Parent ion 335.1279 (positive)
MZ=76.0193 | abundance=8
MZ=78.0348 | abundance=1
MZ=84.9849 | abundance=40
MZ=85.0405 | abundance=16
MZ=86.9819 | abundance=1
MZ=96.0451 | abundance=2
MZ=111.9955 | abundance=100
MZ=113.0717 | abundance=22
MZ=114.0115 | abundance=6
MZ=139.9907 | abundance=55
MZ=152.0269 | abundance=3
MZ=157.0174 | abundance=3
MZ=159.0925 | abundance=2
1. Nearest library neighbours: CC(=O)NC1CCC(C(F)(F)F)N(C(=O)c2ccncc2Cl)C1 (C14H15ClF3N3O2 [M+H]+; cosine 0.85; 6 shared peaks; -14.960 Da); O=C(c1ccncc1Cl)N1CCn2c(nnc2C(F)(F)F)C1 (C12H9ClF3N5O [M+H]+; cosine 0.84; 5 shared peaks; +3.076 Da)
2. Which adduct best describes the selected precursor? [M+H]+
3. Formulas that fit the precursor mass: C8H17F3N6O5 (-1.9 ppm), C16H19ClN4O2 (+2.9 ppm), C12H24ClFO7 (+3.5 ppm), C12H17F3N6S (+5.6 ppm), C10H18N6O7 (-9.2 ppm); 77 CHNOPSFCl formulas within 10 ppm
4. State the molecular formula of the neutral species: C16H19ClN4O2
5. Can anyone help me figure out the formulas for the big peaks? 139.9907 C6H3ClNO+, 114.0115 C5H5ClN+, 113.0717 C5H9N2O+, 111.9955 C5H3ClN+, 85.0405 C3H5N2O+, 76.0193 C5H2N+
6. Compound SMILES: CCn1cc(OC2CCCC2NC(=O)c2ccncc2Cl)cn1
7. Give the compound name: 3-chloro-N-[(1S,2R)-2-[(1-ethyl-1H-pyrazol-4-yl)oxy]cyclopentyl]pyridine-4-carboxamide
8. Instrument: Bruker timsTOF Pro 2
9. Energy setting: 60 eV
